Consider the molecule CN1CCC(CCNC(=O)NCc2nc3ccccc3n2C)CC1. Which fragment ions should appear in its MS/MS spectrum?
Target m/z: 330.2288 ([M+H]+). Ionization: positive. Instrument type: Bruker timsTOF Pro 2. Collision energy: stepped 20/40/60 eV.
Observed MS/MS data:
126.128 <6> 128.050 <2> 143.155 <10>
145.076 <100> 162.103 <21> 169.134 <10>
188.082 <56> 330.230 <14>
CCS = 173.7
